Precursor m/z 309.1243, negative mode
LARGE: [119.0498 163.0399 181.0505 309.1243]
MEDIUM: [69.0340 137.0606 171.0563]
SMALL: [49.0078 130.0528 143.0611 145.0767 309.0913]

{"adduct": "[M-H]-", "neutral_mass": "310.1317", "formula": "C18H18N2O3", "groups": "ketone, phenol, benzene ring, imidazole", "smiles": "CCc1cc(C(=O)Cc2nc3ccccc3n2C)c(O)cc1O", "instrument": "Orbitrap ID-X", "collision_energy": "stepped or merged NCE 20/45/60"}
